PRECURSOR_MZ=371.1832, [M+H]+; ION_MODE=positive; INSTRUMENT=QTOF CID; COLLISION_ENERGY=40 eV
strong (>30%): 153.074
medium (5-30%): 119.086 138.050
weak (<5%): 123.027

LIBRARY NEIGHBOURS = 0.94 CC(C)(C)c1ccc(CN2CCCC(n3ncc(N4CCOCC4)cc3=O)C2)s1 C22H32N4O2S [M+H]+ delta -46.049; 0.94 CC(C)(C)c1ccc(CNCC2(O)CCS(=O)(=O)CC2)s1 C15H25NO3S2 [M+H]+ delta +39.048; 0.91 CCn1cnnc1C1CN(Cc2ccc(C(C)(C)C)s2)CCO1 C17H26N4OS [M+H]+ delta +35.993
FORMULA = C18H30N2O2S2
FRAGMENTS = 153.074 C9H13S+, 138.050 C8H10S+, 123.027 C7H7S+, 119.086 C9H11+
SMILES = N1(C2CCN(Cc3ccc(C(C)(C)C)s3)CC2)CCS(=O)(=O)CC1
